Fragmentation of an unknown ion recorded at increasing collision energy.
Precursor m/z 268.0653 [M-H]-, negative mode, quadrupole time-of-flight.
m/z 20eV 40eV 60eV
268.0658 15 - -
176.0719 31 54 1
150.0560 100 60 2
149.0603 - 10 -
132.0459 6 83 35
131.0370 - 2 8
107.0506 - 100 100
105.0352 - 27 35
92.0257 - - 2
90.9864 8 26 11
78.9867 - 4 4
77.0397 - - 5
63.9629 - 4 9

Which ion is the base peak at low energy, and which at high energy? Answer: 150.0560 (C8H8NO2-) and 107.0506 (C7H7O-), respectively.
- Assigned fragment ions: 176.0719 C10H10NO2-, 150.0560 C8H8NO2-, 132.0459 C8H6NO-, 107.0506 C7H7O-, 105.0352 C7H5O-, 90.9864 C2H3O2S-
- What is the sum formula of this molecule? C12H15NO4S
- Write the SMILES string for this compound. O=S1(=O)CCN(C(=O)c2cc(C)ccc2O)CC1
